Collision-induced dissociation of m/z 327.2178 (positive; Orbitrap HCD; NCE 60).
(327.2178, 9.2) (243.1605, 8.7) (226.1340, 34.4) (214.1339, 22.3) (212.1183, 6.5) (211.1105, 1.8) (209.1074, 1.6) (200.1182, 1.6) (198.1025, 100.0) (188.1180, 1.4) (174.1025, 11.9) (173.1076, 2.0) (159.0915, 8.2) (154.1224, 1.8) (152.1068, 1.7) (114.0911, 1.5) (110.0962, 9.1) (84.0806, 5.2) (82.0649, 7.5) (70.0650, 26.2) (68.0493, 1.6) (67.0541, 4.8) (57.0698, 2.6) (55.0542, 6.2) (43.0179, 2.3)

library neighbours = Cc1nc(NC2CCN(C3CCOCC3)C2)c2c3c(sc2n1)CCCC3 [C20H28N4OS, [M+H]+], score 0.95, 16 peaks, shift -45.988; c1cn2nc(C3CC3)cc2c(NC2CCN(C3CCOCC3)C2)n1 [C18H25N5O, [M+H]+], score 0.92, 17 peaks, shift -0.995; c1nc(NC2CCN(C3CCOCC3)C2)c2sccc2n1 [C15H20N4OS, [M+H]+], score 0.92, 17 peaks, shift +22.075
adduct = [M+H]+
neutral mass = 326.2107
formula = C19H26N4O
precursor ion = C19H27N4O+
fragments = 226.1340 C14H16N3+, 198.1025 C12H12N3+, 70.0650 C4H8N+
groups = tertiary amine; pyridine; pyrrolidine
smiles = Cc1cc(C)c2ccc(NC3CCN(C4CCOCC4)C3)nc2n1
name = 5,7-dimethyl-N-[1-(oxan-4-yl)pyrrolidin-3-yl]-1,8-naphthyridin-2-amine
